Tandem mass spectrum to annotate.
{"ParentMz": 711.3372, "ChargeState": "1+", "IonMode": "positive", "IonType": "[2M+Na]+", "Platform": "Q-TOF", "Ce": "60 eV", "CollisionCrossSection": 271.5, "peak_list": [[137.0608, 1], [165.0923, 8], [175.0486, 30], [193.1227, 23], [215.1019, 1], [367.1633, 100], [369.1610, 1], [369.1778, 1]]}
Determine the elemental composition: C19H24N2O4. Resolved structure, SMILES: CCOc1ccc(C(C)NC(=O)c2coc(C3CC3)n2)cc1OCC.
